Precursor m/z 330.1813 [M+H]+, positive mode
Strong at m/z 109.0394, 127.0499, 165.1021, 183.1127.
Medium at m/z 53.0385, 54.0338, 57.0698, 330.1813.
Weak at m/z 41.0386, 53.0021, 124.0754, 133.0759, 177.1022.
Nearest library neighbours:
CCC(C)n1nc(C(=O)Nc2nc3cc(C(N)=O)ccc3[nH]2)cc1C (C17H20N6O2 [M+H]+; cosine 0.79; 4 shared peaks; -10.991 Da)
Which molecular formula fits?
C18H23N3O3
Give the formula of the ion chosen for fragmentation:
C18H24N3O3+
Determine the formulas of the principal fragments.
165.1021 C9H13N2O+; 109.0394 C5H5N2O+; 57.0698 C4H9+
State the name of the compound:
4-[1-(butan-2-yl)-5-methyl-1H-pyrazole-3-carbonyl]-6-methoxy-3,4-dihydro-2H-1,4-benzoxazine
Candidate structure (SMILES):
CCC(C)n1nc(C(=O)N2CCOc3ccc(OC)cc32)cc1C
Instrument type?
Orbitrap ID-X, MSn scans merged into one pseudo-MS2
CE:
NCE 20/30/40/60 merged
